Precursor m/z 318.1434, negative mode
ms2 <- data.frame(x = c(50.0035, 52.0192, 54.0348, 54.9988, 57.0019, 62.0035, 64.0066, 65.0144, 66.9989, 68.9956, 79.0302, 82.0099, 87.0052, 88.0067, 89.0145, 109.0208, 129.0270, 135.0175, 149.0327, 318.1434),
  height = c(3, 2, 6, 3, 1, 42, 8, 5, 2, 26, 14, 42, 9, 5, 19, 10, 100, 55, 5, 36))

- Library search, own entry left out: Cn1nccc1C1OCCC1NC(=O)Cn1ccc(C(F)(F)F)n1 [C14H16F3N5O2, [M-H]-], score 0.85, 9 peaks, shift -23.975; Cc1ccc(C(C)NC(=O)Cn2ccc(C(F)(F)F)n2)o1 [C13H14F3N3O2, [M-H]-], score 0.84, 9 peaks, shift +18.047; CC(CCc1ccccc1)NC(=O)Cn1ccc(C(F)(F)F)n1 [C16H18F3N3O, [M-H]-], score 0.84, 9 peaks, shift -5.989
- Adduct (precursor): [M-H]-
- Which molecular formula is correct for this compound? C14H20F3N3O2
- Precursor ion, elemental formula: C14H19F3N3O2-
- How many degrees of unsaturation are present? 5
- What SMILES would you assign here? CC1(C)CC(NC(=O)Cn2ccc(C(F)(F)F)n2)C(C)(C)O1
- Instrument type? Orbitrap ID-X, MSn scans merged into one pseudo-MS2
- Energy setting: NCE 20/40/45/60 merged
